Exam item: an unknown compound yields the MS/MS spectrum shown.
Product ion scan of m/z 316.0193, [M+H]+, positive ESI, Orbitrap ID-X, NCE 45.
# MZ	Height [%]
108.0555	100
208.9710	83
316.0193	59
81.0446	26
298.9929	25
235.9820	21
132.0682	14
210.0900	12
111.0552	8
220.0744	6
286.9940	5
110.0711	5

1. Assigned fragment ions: 208.9710 C8H6BrN2+; 108.0555 C5H6N3+; 81.0446 C4H5N2+
2. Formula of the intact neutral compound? C13H10BrN5
3. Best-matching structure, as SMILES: c1(NCc2ncccn2)ncnc2ccc(Br)cc12
